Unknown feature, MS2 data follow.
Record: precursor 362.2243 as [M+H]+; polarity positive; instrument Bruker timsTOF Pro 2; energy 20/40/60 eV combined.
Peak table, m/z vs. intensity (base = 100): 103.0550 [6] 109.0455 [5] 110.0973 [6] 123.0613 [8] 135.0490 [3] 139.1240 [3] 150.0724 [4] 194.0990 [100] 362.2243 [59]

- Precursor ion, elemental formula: C20H29FN3O2+
- Identify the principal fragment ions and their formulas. 194.0990 C11H13FNO+; 110.0973 C7H12N+; 109.0455 C7H6F+
- Which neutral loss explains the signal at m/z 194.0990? C9H16N2O
- Which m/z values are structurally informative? 109.0455 = fluorobenzyl
- What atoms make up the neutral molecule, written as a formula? C20H28FN3O2
- Degree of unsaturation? 8
- Predicted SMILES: CN1CCCC12CCN(C(=O)C(c1cccc(F)c1)N1CCOCC1)C2
